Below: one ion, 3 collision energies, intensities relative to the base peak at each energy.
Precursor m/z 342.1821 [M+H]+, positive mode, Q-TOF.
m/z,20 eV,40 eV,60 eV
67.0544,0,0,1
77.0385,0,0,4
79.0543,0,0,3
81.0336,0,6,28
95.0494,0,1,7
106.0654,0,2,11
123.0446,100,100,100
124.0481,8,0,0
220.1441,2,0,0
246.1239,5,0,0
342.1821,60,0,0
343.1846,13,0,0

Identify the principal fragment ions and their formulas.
123.0446 C7H7O2+; 106.0654 C7H8N+; 81.0336 C5H5O+
Anyone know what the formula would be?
C19H23N3O3
Structure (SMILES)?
CCc1ccnc(C(=O)N2CCN(C(=O)c3cc(C)oc3C)CC2)c1
